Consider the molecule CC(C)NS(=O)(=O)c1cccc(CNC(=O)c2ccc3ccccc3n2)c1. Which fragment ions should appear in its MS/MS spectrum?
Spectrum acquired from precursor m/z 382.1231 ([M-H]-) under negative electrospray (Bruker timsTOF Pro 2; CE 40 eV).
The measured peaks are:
<pre>
{382.1232, 234}
{354.1257, 28}
{340.0757, 47}
{253.0659, 999}
{225.0702, 504}
{217.0895, 37}
{198.0592, 703}
{195.0002, 26}
{194.9975, 39}
{171.0562, 29}
{156.0113, 29}
{131.0371, 50}
{122.0282, 536}
{118.0660, 64}
{104.0519, 27}
{63.9630, 47}
</pre>
CCS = 198.4
